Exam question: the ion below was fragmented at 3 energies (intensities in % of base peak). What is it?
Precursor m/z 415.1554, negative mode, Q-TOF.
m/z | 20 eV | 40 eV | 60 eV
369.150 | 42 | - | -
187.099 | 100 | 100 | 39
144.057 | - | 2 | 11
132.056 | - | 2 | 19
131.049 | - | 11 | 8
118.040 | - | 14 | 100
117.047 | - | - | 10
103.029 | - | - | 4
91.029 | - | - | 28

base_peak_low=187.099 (C10H11N4-); base_peak_high=118.040 (C6H4N3-)
Which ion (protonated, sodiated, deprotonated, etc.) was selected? [M+HCOO]-. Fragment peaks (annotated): 369.150 C18H21N6OS-, 187.099 C10H11N4-, 144.057 C8H6N3-, 132.056 C7H6N3-, 118.040 C6H4N3-, 117.047 C7H5N2-, 91.029 C5H3N2-. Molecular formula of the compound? C18H22N6OS. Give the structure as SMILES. Cc1cnc(C(C)CNC(=O)N2CCN(c3ccc(C#N)cn3)CC2)s1. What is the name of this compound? 4-(5-cyanopyridin-2-yl)-N-[2-(5-methyl-1,3-thiazol-2-yl)propyl]piperazine-1-carboxamide.
